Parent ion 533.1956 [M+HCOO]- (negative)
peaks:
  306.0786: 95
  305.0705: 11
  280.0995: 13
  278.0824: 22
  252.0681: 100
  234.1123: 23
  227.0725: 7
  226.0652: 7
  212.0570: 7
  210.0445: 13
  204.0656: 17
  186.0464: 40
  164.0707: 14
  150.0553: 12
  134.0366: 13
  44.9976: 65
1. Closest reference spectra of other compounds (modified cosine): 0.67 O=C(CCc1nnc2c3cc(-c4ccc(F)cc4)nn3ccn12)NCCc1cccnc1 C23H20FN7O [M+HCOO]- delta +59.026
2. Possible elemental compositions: C22H36ClF3O4S (-0.2 ppm), C26H25FN6O3 (+0.4 ppm), C19H38Cl2N4O4S (-3.5 ppm), C22H42Cl2O3S2 (+4.4 ppm); 152 CHNOPSFCl formulas within 5 ppm
3. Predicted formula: C26H25FN6O3
4. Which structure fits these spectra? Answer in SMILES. COc1ccc(C(C)NC(=O)CCc2nnc3c4cc(-c5ccc(F)cc5)nn4ccn23)cc1OC
5. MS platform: Orbitrap ID-X
6. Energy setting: 60% (normalized)
